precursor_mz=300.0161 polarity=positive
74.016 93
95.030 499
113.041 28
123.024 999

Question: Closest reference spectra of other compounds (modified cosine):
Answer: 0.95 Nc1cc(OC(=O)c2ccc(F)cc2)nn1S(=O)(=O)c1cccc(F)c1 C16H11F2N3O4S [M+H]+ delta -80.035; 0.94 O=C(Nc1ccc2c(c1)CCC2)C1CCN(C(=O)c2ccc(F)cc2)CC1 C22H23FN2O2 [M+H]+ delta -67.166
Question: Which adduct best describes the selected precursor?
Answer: [M+H]+
Question: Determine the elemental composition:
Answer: C12H10FNO3S2
Question: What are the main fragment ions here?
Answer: 123.024 C7H4FO+; 95.030 C6H4F+
Question: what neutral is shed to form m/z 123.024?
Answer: C5H7NO2S2
Question: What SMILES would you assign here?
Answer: CS(=O)(=O)c1ccsc1NC(=O)c1cccc(F)c1
Question: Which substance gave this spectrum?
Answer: 3-fluoro-N-(3-methanesulfonylthiophen-2-yl)benzamide
Question: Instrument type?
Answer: Bruker timsTOF Pro 2
Question: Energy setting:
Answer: 20/40/60 eV combined
Question: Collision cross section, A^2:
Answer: 162.4
